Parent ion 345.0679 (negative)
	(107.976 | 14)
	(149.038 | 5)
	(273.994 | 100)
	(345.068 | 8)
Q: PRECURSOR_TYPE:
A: [M-H]-
Q: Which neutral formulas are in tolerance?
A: C14H19ClN2O4S (-0.7 ppm), C16H10N8S (+0.8 ppm), C15H14F4N2OS (-3.2 ppm), C10H20FN2O6PS (-3.5 ppm), C16H20Cl2O4 (+3.8 ppm); 57 CHNOPSFCl formulas within 5 ppm
Q: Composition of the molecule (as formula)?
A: C14H19ClN2O4S
Q: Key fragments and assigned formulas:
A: 273.994 C10H9ClNO4S-, 149.038 C4H9N2O2S-
Q: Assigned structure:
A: O=C(O)C(CNS(=O)(=O)N1CCCC1)Cc1ccc(Cl)cc1
Q: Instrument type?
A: Orbitrap ID-X
Q: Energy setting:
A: 20% (normalized)
